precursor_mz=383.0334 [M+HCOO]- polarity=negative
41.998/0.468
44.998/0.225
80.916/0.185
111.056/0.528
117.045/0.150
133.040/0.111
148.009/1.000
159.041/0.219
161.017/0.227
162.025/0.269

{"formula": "C14H12Cl2N4O2", "precursor_ion": "C15H13Cl2N4O4-", "instrument": "Orbitrap ID-X", "collision_energy": "NCE 60"}
